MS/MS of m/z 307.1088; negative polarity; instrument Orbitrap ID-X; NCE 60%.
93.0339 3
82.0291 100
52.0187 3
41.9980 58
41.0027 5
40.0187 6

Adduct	[M-H]-
Neutral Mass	308.1161
Formula	C18H16N2O3
Precursor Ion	C18H15N2O3-
Smiles	Cc1oncc1CNC(=O)c1ccc(Oc2ccccc2)cc1
Name	N-((5-methylisoxazol-4-yl)methyl)-4-phenoxybenzamide
